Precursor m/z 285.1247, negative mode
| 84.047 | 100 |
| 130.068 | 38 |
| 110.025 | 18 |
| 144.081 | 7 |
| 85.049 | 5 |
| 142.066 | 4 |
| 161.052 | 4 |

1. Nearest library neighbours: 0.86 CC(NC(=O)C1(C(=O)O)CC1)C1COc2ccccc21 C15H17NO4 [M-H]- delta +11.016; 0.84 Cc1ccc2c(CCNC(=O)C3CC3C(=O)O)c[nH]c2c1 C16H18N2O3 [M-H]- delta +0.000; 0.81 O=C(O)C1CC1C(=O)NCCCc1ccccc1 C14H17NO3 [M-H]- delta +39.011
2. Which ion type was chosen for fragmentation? [M-H]-
3. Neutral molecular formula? C16H18N2O3
4. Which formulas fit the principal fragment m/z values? 130.068 C9H8N-, 110.025 C5H4NO2-, 84.047 C4H6NO-
5. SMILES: Cc1cccc2[nH]cc(CCNC(=O)C3CC3C(=O)O)c12
6. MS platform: Bruker timsTOF Pro 2
7. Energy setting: 60 eV
8. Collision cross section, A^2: 164.0
